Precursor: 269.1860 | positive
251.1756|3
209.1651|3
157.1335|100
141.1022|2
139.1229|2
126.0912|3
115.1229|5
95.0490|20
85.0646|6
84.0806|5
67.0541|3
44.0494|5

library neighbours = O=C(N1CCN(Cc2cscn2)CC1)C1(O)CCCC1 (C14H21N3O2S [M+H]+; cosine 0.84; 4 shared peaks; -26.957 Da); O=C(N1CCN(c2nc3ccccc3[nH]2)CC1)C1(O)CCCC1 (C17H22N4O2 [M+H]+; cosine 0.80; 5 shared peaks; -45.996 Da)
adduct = [M+H]+
neutral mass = 268.1787
formula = C14H24N2O3
fragments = 209.1651 C12H21N2O+; 157.1335 C8H17N2O+; 115.1229 C6H15N2+; 95.0490 C6H7O+; 85.0646 C5H9O+; 84.0806 C5H10N+; 44.0494 C2H6N+
smiles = CC(=O)N1CCC(CN(C)C(=O)C2(O)CCCC2)C1
instrument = Orbitrap ID-X
collision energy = NCE 30%
